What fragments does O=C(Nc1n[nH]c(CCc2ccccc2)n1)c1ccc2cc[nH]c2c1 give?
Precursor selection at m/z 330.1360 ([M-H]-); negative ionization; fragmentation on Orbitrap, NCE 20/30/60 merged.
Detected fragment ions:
(187.098 : 100)
(195.112 : 67)
(134.097 : 64)
(330.134 : 54)
(96.044 : 42)
(116.050 : 18)
(213.077 : 12)
(167.118 : 10)
(122.023 : 8)
(118.066 : 4)
(83.036 : 2)
